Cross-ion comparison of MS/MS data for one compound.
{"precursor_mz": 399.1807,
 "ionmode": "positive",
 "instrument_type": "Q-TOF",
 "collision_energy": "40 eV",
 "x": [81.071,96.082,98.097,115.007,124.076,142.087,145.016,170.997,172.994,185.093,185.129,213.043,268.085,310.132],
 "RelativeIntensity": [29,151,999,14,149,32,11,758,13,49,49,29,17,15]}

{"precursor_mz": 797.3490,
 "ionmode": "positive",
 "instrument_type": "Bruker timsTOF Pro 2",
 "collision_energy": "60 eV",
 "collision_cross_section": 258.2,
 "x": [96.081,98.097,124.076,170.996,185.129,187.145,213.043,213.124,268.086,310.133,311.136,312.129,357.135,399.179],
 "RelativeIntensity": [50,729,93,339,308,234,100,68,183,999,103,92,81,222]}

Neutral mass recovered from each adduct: 398.1734 from 399.1807 as [M+H]+, 398.1709 from 797.3490 as [2M+H]+.
{"formula": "C18H27ClN4O4", "fragments": "from the [M+H]+ precursor, 185.129 C9H17N2O2+; 170.997 C6H4ClN2O2+; 124.076 C7H10NO+; 98.097 C6H12N+; 96.082 C6H10N+", "smiles": "CC(C)Oc1ncc(Cl)cc1NC(=O)N1CCCC(N(C)CC(=O)O)CC1"}
